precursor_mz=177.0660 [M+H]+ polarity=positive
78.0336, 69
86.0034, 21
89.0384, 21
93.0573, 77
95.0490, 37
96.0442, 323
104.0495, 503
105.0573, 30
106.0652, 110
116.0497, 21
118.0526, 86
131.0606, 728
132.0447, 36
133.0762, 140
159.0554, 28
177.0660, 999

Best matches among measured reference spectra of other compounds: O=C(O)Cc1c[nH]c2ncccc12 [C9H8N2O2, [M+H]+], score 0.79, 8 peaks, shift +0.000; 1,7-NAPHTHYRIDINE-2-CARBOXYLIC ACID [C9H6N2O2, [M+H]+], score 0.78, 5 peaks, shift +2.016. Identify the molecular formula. C9H8N2O2. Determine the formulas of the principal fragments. 133.0762 C8H9N2+, 131.0606 C8H7N2+, 118.0526 C7H6N2+. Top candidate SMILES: c1ccc2c(CC(=O)O)cnn2c1. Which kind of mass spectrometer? Orbitrap ID-X. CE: merged NCE 20/30/45/60.
